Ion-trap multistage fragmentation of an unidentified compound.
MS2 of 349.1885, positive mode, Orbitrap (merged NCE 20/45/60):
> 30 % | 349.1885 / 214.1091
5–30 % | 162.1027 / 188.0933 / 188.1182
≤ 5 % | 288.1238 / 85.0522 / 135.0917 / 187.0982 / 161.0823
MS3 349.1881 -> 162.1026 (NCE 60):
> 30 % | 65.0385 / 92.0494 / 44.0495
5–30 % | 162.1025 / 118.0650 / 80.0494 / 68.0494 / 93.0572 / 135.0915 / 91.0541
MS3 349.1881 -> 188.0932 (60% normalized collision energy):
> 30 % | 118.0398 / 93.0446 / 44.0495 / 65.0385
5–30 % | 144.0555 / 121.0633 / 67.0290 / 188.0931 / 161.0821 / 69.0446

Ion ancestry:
C18H21N8+ -(C9H9N5)-> C9H12N3+
C18H21N8+ -(C9H11N3)-> C9H10N5+
1. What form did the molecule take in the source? [M+H]+
2. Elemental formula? C18H20N8
3. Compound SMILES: c1cn(-c2cc(N3CCN(c4cc(C5CC5)ncn4)CC3)ncn2)cn1
